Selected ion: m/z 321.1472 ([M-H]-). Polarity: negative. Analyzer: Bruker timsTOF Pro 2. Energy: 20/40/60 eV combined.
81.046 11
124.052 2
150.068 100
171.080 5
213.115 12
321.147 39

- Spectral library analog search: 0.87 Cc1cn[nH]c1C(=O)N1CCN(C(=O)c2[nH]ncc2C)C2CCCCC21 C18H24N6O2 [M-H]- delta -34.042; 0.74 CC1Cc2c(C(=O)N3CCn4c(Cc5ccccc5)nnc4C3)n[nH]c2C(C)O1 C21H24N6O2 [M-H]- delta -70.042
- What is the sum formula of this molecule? C17H18N6O
- Peak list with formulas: 213.115 C12H13N4-; 150.068 C7H8N3O-; 81.046 C4H5N2-
- Determine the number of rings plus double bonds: 12
- Functional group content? amide, benzene ring, pyrazole
- Compound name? 5-{3-benzyl-5H,6H,7H,8H-[1,2,4]triazolo[4,3-a]pyrazine-7-carbonyl}-3-methyl-1H-pyrazole
- Best-matching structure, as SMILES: Cc1cc(C(=O)N2CCn3c(Cc4ccccc4)nnc3C2)[nH]n1
